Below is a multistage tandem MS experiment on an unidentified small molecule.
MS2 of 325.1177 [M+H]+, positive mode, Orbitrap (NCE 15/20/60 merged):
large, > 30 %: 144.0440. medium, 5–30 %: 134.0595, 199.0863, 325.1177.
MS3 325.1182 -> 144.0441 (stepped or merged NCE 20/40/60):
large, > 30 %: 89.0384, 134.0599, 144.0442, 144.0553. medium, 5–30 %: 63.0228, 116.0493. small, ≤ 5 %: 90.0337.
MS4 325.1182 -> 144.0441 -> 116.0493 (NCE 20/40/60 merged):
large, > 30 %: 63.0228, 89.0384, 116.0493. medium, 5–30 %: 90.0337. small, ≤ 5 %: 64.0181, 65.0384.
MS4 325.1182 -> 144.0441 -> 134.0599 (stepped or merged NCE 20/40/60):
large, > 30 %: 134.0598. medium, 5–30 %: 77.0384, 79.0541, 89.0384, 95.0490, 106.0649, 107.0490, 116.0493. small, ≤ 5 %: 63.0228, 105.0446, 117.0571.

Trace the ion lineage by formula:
C18H17N2O4+ -(C9H11NO3)-> C9H6NO+ -(CO)-> C8H6N+
formula: C18H16N2O4
smiles: Cc1cc(OC2CN(C(=O)c3ccc4[nH]ccc4c3)C2)cc(=O)o1
